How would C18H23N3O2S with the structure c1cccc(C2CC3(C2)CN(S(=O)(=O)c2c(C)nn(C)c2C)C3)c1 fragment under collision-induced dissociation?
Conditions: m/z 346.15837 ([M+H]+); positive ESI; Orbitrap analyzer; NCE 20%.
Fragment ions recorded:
TALL, over 30% at m/z 346.15863.
MEDIUM, 5 to 30% at m/z 173.03815.
